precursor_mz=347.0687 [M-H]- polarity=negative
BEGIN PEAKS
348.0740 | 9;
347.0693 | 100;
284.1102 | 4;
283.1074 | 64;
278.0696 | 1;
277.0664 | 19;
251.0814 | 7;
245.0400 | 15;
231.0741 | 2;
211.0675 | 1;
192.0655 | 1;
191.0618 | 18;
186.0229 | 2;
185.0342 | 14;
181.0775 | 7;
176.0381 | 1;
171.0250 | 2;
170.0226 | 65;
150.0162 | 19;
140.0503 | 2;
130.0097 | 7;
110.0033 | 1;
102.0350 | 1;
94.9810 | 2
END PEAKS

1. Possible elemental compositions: C16H19ClF2O2S (-0.7 ppm), C14H15F3N2O3S (+1.2 ppm), C11H23Cl2N2O4P (-3.7 ppm), C19H12F4O2 (-3.9 ppm), C19H13ClN4O (-5.2 ppm); 116 CHNOPSFCl formulas within 10 ppm
2. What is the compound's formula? C14H15F3N2O3S
3. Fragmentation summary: 277.0664 C13H13N2O3S-; 170.0226 C8H3F3N-; 150.0162 C8H2F2N-; 130.0097 C8HFN-
4. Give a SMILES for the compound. COC1CCC(NS(=O)(=O)c2ccc(C(F)(F)F)c(C#N)c2)C1
5. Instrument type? Bruker timsTOF Pro 2
6. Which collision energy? 20/40/60 eV combined
7. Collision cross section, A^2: 170.9
